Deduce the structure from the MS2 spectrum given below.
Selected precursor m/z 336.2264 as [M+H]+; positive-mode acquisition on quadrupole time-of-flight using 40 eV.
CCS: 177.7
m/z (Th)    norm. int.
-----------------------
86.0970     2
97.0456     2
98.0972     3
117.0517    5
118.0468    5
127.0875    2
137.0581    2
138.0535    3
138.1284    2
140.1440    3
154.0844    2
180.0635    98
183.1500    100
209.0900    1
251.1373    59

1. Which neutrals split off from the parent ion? C5H11N (piperidine) to 251.1373
2. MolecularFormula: C16H28F3N3O
3. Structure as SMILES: C1CCCN(CC(C)CNC(=O)N2CCC(C(F)(F)F)CC2)C1
